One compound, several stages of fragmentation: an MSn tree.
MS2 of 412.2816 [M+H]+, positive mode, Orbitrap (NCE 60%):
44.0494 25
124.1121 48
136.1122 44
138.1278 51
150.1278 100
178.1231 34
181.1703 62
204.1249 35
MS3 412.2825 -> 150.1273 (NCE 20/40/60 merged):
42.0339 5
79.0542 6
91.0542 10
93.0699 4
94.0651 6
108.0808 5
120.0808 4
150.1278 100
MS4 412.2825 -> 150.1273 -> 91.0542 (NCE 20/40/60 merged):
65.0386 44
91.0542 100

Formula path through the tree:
C22H34N7O+ -(C12H18N6O)-> C10H16N+ -(C3H9N)-> C7H7+
Provide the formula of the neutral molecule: C22H33N7O
Which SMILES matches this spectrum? Cc1cc(C)nc(-n2nc(C)cc2NC(=O)CN2CCCC3(CCN(C)CC3)C2)n1
